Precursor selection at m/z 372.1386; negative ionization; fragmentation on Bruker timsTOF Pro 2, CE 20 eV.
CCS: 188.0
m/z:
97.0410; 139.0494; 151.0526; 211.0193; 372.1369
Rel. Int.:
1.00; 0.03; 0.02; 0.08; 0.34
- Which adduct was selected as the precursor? [M-H]-
- Deduce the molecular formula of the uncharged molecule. C19H23N3O3S
- Fragment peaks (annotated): 139.0494 C6H7N2O2-; 97.0410 C4H5N2O-
- Rings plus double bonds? 10
- Proposed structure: Cc1cc(NC(=O)CSCC(=O)N2CCCC2c2ccccc2C)no1
